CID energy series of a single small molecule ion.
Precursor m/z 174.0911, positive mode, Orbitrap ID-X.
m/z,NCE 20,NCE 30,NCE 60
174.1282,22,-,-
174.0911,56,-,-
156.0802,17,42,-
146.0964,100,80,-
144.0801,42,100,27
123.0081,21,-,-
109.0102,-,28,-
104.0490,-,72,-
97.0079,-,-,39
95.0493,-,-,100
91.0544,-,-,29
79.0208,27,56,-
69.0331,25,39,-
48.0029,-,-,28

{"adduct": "[M+H-H2O]+", "formula": "C11H13NO2", "smiles": "O=C(O)C1CCN(c2ccccc2)C1"}
